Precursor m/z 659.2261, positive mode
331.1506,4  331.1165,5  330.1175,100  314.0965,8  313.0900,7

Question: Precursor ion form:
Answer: [2M+H]+
Question: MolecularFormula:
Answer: C13H14F3N5O2
Question: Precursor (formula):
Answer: C26H29F6N10O4+
Question: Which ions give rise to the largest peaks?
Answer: 330.1175 C13H15F3N5O2+
Question: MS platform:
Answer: Bruker timsTOF Pro 2
Question: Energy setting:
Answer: 40 eV
Question: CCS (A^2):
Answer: 231.6
